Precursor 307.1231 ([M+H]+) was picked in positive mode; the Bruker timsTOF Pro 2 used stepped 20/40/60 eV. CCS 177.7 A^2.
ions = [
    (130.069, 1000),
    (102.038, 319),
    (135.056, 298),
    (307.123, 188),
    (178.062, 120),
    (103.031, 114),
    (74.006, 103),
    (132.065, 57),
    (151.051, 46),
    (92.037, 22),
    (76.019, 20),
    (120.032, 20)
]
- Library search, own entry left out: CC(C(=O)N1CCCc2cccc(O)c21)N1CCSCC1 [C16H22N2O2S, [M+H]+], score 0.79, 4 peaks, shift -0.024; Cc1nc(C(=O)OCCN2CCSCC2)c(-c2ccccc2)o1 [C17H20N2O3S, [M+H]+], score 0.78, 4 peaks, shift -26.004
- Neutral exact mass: 306.1150
- Determine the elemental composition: C14H18N4O2S
- Annotate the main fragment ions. 135.056 C7H7N2O+, 130.069 C6H12NS+, 102.038 C4H8NS+
- Deduced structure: COc1cc(-c2noc(C(C)N3CCSCC3)n2)ccn1
